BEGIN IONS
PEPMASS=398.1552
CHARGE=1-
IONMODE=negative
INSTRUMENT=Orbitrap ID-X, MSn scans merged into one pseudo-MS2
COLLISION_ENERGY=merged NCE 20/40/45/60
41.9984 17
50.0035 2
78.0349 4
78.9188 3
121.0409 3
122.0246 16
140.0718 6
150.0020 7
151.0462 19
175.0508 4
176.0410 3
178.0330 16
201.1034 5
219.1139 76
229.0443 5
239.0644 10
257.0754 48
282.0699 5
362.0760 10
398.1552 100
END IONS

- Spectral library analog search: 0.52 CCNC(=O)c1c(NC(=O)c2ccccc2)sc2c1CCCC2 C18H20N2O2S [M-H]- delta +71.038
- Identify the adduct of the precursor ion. [M-H]-
- State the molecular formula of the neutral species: C21H25N3O3S
- Groups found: amide, alcohol, pyridine, thiophene
- Structural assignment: c1(C(=O)Nc2sc3c(c2C(=O)NC2CCC(O)CC2)CCCC3)cccnc1
